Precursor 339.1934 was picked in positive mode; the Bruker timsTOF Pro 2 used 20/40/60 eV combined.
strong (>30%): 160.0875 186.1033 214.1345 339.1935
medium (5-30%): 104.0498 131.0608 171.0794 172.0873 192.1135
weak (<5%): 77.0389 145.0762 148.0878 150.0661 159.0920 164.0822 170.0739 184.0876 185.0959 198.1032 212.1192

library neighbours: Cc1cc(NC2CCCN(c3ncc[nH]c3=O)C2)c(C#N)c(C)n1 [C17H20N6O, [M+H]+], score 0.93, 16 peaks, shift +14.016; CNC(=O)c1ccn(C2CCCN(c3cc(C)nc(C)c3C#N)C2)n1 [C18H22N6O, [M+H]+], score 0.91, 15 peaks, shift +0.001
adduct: [M+H]+
neutral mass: 338.1855
candidate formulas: C15H31FN2OS2 (-0.2 ppm), C18H22N6O (+1.8 ppm), C15H28F2N2O2S (+6.4 ppm); 36 CHNOPSFCl formulas within 10 ppm
formula: C18H22N6O
fragments: 214.1345 C13H16N3+, 192.1135 C10H14N3O+, 186.1033 C11H12N3+, 172.0873 C10H10N3+, 160.0875 C9H10N3+, 131.0608 C8H7N2+, 104.0498 C7H6N+
smiles: Cc1cc(NC2CCCN(c3nccn(C)c3=O)C2)c(C#N)c(C)n1
